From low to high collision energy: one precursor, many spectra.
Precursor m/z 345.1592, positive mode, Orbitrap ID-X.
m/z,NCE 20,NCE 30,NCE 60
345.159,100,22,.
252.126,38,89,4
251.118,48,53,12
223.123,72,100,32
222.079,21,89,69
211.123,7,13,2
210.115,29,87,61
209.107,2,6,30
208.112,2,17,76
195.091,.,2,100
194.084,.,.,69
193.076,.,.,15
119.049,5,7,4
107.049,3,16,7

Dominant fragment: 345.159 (C22H21N2O2+) at low energy, 195.091 (C13H11N2+) at high energy.
Question: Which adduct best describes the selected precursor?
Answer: [M+H]+
Question: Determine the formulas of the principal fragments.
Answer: 252.126 C16H16N2O+; 251.118 C16H15N2O+; 223.123 C15H15N2+; 222.079 C14H10N2O+; 211.123 C14H15N2+; 210.115 C14H14N2+; 209.107 C14H13N2+; 195.091 C13H11N2+
Question: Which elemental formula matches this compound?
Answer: C22H20N2O2
Question: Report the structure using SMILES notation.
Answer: c12ccccc1c1cc(NC(=O)COc3ccccc3)ccc1n2CC
